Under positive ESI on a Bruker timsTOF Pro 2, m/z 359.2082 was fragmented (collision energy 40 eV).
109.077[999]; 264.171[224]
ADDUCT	[M+H]+
FORMULA	C19H26N4O3
SMILES	COC1CC(COc2cccnc2)N(C(=O)CCc2cnn(C)c2C)C1
